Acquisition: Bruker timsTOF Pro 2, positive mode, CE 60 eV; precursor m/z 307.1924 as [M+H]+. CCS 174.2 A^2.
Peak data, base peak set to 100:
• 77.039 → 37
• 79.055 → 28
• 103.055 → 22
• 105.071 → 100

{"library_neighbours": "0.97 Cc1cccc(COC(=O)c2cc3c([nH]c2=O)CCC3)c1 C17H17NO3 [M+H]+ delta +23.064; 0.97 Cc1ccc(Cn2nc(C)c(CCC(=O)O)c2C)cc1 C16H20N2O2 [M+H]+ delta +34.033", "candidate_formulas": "C19H22N4 (+2.2 ppm), C15H27FO5 (+2.8 ppm), C9H20F2N10 (+3.5 ppm), C18H26O4 (+6.6 ppm), C16H28F2OS (+7.3 ppm); 18 CHNOPSFCl formulas within 10 ppm", "formula": "C19H22N4", "precursor_ion": "C19H23N4+", "fragments": "105.071 C8H9+, 79.055 C6H7+, 77.039 C6H5+", "smiles": "Cc1ccccc1CN1CCC(Nc2ccc(C#N)cn2)CC1"}
